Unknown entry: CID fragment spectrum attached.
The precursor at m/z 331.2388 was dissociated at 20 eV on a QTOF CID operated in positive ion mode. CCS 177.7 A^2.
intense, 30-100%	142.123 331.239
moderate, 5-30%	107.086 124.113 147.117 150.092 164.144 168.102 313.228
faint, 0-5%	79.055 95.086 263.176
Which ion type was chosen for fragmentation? [M+H]+. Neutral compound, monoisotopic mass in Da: 330.2307. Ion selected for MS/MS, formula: C20H31N2O2+. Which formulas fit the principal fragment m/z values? 168.102 C9H14NO2+, 142.123 C8H16NO+, 124.113 C8H14N+. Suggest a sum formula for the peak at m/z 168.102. C9H14NO2+. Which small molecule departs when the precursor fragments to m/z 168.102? C11H17N. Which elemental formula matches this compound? C20H30N2O2. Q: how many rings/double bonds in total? 7. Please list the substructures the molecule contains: alcohol, urea, benzene ring, piperidine. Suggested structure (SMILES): Cc1cc(C)c(CCNC(=O)N2CCC(O)CC23CCC3)c(C)c1.
